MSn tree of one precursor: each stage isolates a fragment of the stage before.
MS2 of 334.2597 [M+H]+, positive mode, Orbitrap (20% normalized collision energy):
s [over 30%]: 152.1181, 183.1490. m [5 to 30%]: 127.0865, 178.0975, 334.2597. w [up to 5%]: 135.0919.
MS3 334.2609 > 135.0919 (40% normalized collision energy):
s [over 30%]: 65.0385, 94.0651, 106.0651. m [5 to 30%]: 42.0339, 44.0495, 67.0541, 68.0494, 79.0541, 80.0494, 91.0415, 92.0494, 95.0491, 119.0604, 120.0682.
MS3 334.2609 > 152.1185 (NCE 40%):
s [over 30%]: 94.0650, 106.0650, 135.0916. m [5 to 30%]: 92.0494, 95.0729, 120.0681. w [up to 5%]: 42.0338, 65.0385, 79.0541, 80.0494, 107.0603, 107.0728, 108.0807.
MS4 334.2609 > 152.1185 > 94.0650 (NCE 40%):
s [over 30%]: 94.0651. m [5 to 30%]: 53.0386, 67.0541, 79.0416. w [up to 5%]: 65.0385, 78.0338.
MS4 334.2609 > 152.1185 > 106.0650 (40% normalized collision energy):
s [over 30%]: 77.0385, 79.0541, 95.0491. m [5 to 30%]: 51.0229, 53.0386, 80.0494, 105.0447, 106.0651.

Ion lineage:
C18H32N5O+ -(C10H21N3O)-> C8H11N2+
C18H32N5O+ -(C10H18N2O)-> C8H14N3+ -(C2H6N2)-> C6H8N+
C18H32N5O+ -(C10H18N2O)-> C8H14N3+ -(CH6N2)-> C7H8N+
Q: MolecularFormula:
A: C18H31N5O
Q: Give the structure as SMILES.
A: CN(C)c1cccc(CNC(=O)NC2CCN(C(C)(C)C)CC2)n1
